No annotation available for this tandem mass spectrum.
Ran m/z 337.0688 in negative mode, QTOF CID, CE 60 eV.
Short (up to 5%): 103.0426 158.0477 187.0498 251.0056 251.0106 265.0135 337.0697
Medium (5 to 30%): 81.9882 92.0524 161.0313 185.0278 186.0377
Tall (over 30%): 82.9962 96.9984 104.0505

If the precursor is [M-H]-, then M = 337.0688 + 1.0073 = 338.0761 Da.
Elemental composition C15H18N2O3S2 (+0.6 ppm, RDBE 8), picked from 108 formulas within 10 ppm.
Which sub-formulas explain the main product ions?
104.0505 C7H6N-, loss of C8H11NO3S2
103.0426 C7H5N-, loss of C8H12NO3S2
82.9962 C4H3S-, loss of C11H14N2O3S
81.9882 C4H2S-, loss of C11H15N2O3S
Bond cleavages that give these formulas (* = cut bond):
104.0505 *Cc1cccc(N*)c1
103.0426 *Cc1cccc(N*)c1
82.9962 *c1cccs1
81.9882 *c1cccs1
These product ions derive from O=S(=O)(Nc1cccc(CN2CCOCC2)c1)c1cccs1, molecular formula C15H18N2O3S2.
